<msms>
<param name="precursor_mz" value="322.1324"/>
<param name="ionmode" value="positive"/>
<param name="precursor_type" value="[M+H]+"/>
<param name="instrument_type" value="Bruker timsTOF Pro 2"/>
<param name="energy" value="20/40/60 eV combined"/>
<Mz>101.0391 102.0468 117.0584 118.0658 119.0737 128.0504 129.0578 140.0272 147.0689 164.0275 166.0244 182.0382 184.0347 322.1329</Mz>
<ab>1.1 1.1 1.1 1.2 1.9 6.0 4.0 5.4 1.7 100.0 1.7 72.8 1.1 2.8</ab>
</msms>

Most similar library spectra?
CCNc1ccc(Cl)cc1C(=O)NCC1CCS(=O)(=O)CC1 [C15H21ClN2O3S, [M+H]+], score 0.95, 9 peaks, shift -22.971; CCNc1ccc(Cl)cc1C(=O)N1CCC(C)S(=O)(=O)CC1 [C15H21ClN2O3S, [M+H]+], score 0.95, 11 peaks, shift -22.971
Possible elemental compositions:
C16H20ClN3O2 (+2.2 ppm), C10H21F2NO8 (+5.0 ppm), C12H24N3O3PS (-7.7 ppm); 46 CHNOPSFCl formulas within 10 ppm
What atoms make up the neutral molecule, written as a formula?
C16H20ClN3O2
Main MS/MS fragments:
182.0382 C9H9ClNO+, 164.0275 C9H7ClN+, 128.0504 C9H6N+
Q: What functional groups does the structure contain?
amide; lactam; aniline nitrogen; benzene ring; piperazine; aryl chloride
Structure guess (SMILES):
C1CN(C2CC2)C(=O)CN1C(=O)c1cc(Cl)ccc1NCC
